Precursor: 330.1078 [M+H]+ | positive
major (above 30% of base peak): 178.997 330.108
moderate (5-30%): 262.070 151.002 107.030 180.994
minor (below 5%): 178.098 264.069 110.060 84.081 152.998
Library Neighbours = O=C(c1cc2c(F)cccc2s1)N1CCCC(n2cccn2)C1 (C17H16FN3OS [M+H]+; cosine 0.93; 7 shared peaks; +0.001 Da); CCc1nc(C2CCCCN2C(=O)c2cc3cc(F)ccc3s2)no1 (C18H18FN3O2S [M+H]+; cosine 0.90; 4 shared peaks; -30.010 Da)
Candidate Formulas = C14H17F2N3O2S (-1.3 ppm), C17H16FN3OS (+2.2 ppm), C17H11N7O (-6.0 ppm), C19H14F3NO (-6.8 ppm), C15H20ClNO5 (-7.5 ppm); 59 CHNOPSFCl formulas within 10 ppm
Formula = C17H16FN3OS
Fragments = 262.070 C14H13FNOS+; 178.997 C9H4FOS+; 178.098 C9H12N3O+; 151.002 C8H4FS+
Smiles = O=C(c1cc2cc(F)ccc2s1)N1CCCC(n2cccn2)C1
Instrument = Bruker timsTOF Pro 2
Collision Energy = 20/40/60 eV combined
Ccs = 174.1
